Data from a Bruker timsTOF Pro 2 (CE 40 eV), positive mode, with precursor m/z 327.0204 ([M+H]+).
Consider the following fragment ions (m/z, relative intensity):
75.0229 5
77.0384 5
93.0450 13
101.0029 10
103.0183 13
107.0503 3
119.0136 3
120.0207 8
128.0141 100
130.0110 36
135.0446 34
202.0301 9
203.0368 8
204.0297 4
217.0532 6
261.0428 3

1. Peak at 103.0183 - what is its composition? C7H3O+
2. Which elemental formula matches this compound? C13H11ClN2O4S
3. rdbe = 9
4. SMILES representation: COC(=O)c1cccc(S(=O)(=O)Nc2ncccc2Cl)c1
